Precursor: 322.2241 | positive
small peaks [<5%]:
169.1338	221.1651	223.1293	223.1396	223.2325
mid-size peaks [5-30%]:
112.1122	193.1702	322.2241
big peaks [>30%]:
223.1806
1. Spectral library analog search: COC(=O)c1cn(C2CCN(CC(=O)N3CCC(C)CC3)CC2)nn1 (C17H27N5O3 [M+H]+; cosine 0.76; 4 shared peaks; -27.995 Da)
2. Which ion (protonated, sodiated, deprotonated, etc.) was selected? [M+H]+
3. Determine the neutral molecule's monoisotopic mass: 321.2165
4. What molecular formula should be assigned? C16H27N5O2
5. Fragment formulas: 223.1806 C13H23N2O+, 193.1702 C12H21N2+, 112.1122 C7H14N+
6. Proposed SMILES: CC(C)N1CCCC(N2CCCC(n3cc(CO)nn3)C2)C1=O
7. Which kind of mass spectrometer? Orbitrap ID-X
8. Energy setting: NCE 20%
